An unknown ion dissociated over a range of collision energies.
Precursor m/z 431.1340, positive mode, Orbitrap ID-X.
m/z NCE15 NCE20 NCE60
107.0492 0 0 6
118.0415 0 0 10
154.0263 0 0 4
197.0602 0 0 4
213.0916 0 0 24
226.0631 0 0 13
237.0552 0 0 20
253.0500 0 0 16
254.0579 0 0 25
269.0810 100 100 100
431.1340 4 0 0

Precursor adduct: [M+H]+
Top-ranked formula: C22H22O9
State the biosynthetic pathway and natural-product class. Shikimates and Phenylpropanoids > Isoflavonoids > Isoflavones
Which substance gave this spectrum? Ononin
Structure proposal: COc1ccc(-c2coc3cc(OC4OC(CO)C(O)C(O)C4O)ccc3c2=O)cc1
List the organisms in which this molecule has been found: Trifolium pratense, Glycyrrhiza uralensis, Cicer arietinum, among others
